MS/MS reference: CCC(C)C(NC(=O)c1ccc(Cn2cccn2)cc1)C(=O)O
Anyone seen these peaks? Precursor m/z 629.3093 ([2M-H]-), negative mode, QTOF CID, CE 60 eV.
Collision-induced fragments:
peak_mz & Abund \\
157.078 & 100 \\
270.161 & 69 \\
202.125 & 20 \\
67.032 & 12 \\
314.151 & 7 \\
Ion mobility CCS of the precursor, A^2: 255.3
